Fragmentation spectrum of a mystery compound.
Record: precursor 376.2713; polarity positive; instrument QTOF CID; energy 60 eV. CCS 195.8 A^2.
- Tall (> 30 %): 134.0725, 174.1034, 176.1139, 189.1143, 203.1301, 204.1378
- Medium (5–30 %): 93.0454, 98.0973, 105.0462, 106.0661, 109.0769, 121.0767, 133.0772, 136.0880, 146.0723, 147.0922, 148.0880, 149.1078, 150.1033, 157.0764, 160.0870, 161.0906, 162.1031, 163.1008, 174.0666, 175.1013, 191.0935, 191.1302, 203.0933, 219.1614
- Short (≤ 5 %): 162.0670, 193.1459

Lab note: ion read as [M+H]+, so M = 376.2713 - 1.0073 = 375.2640 Da.
Entry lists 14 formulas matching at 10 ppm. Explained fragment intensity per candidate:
C20H33N5O2 +1.6 ppm, 100%
C18H38N3O3P -2.8 ppm, 39%
C15H31F2N9 -8.1 ppm, 39%
C25H33N3 -9.1 ppm, 42%
C20H33N5O2 accounts for m/z 203.1301 as C11H15N4+, something the runner-up C25H33N3 cannot do.
The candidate C20H33N5O2 wins on explained fragment intensity; error +1.6 ppm, RDBE 7.
Going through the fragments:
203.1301 C11H15N4+, loss of C9H19NO2
191.1302 C10H15N4+, loss of C10H19NO2
189.1143 C10H13N4+, loss of C10H21NO2
174.1034 C10H12N3+, loss of C10H22N2O2
162.1031 C9H12N3+, loss of C11H22N2O2
148.0880 C8H10N3+, loss of C12H24N2O2
146.0723 C8H8N3+, loss of C12H26N2O2
136.0880 C7H10N3+, loss of C13H24N2O2
134.0725 C7H8N3+, loss of C13H26N2O2
What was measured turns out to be CCC1(O)CCN(C(=O)c2nc(C)c(C)c(N3CCC(N(C)C)C3)n2)CC1, i.e. C20H33N5O2.
